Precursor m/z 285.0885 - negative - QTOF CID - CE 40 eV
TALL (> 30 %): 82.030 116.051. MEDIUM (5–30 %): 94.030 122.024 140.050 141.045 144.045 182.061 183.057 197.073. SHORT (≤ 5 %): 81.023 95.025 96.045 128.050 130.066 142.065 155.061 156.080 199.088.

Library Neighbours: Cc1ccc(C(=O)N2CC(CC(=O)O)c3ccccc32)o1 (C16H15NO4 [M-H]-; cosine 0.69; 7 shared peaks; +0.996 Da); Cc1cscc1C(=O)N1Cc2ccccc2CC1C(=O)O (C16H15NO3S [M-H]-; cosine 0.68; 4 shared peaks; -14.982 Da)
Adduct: [M-H]-
Neutral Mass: 286.0954
Formula: C15H14N2O4
Fragments: 140.050 C10H6N-; 116.051 C8H6N-; 82.030 C4H4NO-
Groups: carboxylic acid, amide, benzene ring
Smiles: c1(C)cc(CC(=O)N2Cc3ccc(C(=O)O)cc3C2)no1
